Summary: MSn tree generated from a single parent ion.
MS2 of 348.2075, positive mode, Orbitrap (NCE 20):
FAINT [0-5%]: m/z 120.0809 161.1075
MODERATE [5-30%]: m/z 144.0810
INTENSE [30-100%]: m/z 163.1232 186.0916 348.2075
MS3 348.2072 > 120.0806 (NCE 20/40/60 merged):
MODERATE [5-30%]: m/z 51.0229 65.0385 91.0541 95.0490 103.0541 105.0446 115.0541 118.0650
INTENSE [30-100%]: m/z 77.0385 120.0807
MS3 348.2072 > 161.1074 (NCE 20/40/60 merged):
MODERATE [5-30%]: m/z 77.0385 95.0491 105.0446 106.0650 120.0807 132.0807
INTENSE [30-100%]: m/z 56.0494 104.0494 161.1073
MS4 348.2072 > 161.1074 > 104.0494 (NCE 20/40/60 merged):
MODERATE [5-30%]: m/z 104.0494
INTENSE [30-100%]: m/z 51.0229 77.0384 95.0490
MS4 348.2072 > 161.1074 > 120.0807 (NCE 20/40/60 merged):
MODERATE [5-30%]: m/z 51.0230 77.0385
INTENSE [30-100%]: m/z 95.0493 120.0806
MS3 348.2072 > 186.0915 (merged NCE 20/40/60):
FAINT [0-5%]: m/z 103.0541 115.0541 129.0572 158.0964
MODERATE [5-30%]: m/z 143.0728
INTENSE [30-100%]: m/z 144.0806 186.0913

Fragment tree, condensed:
C22H26N3O+ -(C14H16N2O)-> C8H10N+
C22H26N3O+ -(C12H13NO)-> C10H13N2+ -(C3H7N)-> C7H6N+
C22H26N3O+ -(C12H13NO)-> C10H13N2+ -(C2H3N)-> C8H10N+
C22H26N3O+ -(C10H14N2)-> C12H12NO+
Adduct: [M+H]+
Formula: C22H25N3O
Smiles: c1(CCC(=O)N2CCN(c3ccccc3)CC2)ccc2c(ccn2C)c1
Name: 3-(1-METHYL-1H-INDOL-5-YL)-1-(4-PHENYLPIPERAZIN-1-YL)PROPAN-1-ONE
